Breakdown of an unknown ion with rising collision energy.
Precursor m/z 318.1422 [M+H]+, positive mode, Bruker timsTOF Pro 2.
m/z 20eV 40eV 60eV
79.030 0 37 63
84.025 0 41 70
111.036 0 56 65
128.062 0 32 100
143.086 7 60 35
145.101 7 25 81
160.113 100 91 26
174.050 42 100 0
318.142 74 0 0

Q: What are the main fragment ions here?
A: 174.050 C6H6F2N3O+; 145.101 C11H13+; 128.062 C5H7FN3+
Q: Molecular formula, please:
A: C17H17F2N3O
Q: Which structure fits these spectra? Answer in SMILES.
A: Cc1ccc2c(c1)C(NC(=O)c1cc(C(F)F)ncn1)CCC2
